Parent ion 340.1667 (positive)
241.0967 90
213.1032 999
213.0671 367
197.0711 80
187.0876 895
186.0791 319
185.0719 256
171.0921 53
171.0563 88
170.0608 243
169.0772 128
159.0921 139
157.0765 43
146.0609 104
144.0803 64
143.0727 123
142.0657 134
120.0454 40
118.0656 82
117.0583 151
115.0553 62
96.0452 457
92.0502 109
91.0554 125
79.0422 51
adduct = [M+H]+
formula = C19H21N3O3
smiles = C(=O)(Nc1cccc(Oc2ccncc2)c1)C(C)NC(=O)C1CCC1
name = 2-(cyclobutylformamido)-N-[3-(pyridin-4-yloxy)phenyl]propanamide
instrument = Bruker timsTOF Pro 2
collision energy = 60 eV
ccs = 194.9
